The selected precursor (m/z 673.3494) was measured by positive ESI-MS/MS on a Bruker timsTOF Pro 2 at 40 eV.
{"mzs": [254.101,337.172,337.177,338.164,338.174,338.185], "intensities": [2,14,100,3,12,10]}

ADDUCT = [2M+H]+
NEUTRAL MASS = 336.1699
FORMULA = C18H20N6O
SMILES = Cc1ccc(NC2CCN(C(=O)c3cn4ccccc4n3)CC2)nn1
NAME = N-(1-{imidazo[1,2-a]pyridine-2-carbonyl}piperidin-4-yl)-6-methylpyridazin-3-amine
